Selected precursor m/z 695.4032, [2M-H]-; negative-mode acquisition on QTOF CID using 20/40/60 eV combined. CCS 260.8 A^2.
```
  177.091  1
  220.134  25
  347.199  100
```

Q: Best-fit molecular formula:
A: C19H28N2O4
Q: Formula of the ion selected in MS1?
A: C38H55N4O8-
Q: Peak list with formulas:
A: 347.199 C19H27N2O4-, 220.134 C13H18NO2-
Q: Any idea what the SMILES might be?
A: CN(CC(=O)O)CC1CN(C(=O)c2ccccc2C(C)(C)C)CCO1
